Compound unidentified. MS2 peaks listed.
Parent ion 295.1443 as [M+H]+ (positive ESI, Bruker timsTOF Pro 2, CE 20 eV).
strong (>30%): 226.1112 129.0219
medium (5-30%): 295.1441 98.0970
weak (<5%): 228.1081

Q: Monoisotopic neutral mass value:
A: 294.1360
Q: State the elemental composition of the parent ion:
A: C13H20ClN6+
Q: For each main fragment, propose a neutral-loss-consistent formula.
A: 226.1112 C11H17ClN3+; 129.0219 C5H6ClN2+; 98.0970 C6H12N+
Q: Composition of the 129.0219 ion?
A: C5H6ClN2+
Q: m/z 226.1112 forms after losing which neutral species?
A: C2H3N3
Q: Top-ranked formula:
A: C13H19ClN6
Q: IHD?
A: 7
Q: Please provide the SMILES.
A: Cn1ncc(Cl)c1CN1CCC(Cn2cncn2)CC1
